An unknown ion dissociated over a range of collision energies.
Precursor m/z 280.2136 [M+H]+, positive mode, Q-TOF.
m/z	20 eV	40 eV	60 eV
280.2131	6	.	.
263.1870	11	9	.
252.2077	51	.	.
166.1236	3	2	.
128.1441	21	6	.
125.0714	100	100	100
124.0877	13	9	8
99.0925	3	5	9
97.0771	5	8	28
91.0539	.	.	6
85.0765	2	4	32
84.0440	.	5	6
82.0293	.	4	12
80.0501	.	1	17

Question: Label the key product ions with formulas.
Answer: 263.1870 C14H23N4O+, 128.1441 C8H18N+, 82.0293 C4H4NO+, 80.0501 C5H6N+
Question: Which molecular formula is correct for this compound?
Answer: C14H25N5O
Question: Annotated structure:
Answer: NCCCn1cc(C(=O)NCCCC2CCCC2)nn1
